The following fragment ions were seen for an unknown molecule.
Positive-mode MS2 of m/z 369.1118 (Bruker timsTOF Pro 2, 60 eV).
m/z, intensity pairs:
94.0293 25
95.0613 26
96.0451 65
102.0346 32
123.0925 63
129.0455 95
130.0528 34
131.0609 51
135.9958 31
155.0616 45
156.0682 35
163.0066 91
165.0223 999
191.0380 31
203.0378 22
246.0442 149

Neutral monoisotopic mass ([M+H]+): 369.1118 - 1.0073 = 368.1045 Da
formula_candidates=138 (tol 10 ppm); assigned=C19H17ClN4O2; error=+1.4 ppm; rdbe=13
Explained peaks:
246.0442 C12H9ClN3O+, loss of C7H9NO
165.0223 C8H6ClN2+, loss of C11H12N2O2
163.0066 C8H4ClN2+, loss of C11H14N2O2
131.0609 C8H7N2+, loss of C11H11ClN2O2
129.0455 C8H5N2+, loss of C11H13ClN2O2
123.0925 C7H11N2+, loss of C12H7ClN2O2
96.0451 C5H6NO+, loss of C14H12ClN3O
So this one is 1-(3-chloro-4-cyanophenyl)-N-ethyl-5-oxo-N-(pyridin-4-yl)pyrrolidine-3-carboxamide, C19H17ClN4O2, with SMILES N#Cc1ccc(N2CC(C(=O)N(CC)c3ccncc3)CC2=O)cc1Cl.
